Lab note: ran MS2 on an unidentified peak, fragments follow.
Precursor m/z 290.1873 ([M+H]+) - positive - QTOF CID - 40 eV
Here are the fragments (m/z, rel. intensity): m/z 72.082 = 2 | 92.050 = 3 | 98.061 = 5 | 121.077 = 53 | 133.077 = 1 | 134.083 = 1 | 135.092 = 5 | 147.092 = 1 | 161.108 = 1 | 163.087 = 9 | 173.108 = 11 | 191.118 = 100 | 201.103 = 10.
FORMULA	C16H23N3O2
GROUPS	amide; alcohol; aniline nitrogen; pyridine; piperidine; pyrrolidine
NAME	1-(6-methylpyridin-2-yl)-3-(pyrrolidine-1-carbonyl)piperidin-3-ol
SMILES	Cc1cccc(N2CCCC(O)(C(=O)N3CCCC3)C2)n1
